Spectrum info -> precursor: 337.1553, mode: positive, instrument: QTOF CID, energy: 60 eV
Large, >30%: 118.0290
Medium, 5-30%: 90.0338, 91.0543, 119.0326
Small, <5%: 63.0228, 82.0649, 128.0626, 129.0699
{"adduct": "[M+H]+", "formula": "C20H20N2O3", "smiles": "O=C(c1nccc2occc12)N1CCCC(CO)(c2ccccc2)C1", "name": "(1-{furo[3,2-c]pyridine-4-carbonyl}-3-phenylpiperidin-3-yl)methanol"}
